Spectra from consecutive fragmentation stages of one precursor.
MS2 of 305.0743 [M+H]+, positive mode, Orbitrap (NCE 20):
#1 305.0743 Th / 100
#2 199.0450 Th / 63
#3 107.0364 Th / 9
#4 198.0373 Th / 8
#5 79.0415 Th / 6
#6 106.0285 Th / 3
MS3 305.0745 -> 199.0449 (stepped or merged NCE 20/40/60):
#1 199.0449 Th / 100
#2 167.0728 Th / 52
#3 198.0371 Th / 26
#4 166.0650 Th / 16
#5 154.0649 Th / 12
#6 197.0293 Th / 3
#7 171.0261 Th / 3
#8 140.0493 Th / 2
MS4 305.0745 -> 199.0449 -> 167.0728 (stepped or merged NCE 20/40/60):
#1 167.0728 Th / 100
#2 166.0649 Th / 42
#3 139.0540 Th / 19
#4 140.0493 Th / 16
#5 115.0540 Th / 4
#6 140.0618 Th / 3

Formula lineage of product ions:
C18H13N2OS+ -(C6H4NO)-> C12H9NS+ -(S)-> C12H9N+
Q: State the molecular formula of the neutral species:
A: C18H12N2OS
Q: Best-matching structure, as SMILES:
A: c1ccc2c(c1)N(C(=O)c1ccncc1)c1ccccc1S2
